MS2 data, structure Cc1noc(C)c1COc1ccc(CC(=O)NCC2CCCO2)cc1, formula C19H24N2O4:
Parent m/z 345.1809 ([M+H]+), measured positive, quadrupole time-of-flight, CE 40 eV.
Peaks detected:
67.054 = 7 [C5H7+]
68.050 = 45 [C4H6N+]
84.081 = 9 [C5H10N+]
85.065 = 48 [C5H9O+]
102.092 = 51 [C5H12NO+]
107.050 = 22 [C7H7O+]
110.061 = 100 [C6H8NO+]
244.098 = 3 [C14H14NO3+]
